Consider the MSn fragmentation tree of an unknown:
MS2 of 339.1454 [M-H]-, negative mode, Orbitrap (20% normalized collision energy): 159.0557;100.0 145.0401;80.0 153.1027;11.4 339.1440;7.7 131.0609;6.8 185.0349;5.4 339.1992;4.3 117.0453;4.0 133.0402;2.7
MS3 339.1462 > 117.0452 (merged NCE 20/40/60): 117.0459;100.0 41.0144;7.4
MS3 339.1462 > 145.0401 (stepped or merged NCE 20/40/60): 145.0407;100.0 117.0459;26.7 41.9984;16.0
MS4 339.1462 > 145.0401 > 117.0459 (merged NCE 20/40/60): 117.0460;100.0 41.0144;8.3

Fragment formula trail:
C18H19N4O3- -(C11H14N2O3)-> C7H5N2-
C18H19N4O3- -(C10H14N2O2)-> C8H5N2O- -(CO)-> C7H5N2-
formula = C18H20N4O3
smiles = O=C(NC1CC1)C1CCCN1C(=O)Cn1c(=O)cnc2ccccc21
